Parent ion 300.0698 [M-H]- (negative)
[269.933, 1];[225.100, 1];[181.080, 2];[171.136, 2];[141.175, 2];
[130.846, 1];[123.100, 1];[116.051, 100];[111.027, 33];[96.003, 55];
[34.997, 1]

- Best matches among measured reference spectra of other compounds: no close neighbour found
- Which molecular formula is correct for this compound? C16H15NO3S
- Functional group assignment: carboxylic acid; amide; benzene ring; thiophene
- Molecular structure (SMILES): O=C(O)C1CN(C(=O)CCc2ccsc2)c2ccccc21
- Which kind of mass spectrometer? Bruker timsTOF Pro 2
- Energy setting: 60 eV
- CCS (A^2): 197.0
